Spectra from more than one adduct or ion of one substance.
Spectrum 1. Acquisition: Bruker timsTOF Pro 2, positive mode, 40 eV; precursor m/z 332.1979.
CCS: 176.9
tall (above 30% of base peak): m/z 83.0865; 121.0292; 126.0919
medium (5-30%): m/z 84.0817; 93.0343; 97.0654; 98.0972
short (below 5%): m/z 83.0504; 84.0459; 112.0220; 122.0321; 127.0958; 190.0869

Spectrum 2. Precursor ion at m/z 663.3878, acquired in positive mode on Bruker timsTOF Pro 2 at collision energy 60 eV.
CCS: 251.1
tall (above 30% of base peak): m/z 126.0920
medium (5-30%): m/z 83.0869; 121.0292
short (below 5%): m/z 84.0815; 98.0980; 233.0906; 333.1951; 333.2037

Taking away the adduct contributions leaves 331.1906 from 332.1979 as [M+H]+; 331.1903 from 663.3878 as [2M+H]+.
Formula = C18H25N3O3
Fragments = from the [M+H]+ precursor, 126.0919 C7H12NO+, 121.0292 C7H5O2+, 93.0343 C6H5O+, 84.0817 C5H10N+, 83.0865 C6H11+
Smiles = CC1CCN(C(=O)N2CCN(C(=O)c3cccc(O)c3)CC2)CC1
Name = 3-[4-(4-methylpiperidine-1-carbonyl)piperazine-1-carbonyl]phenol
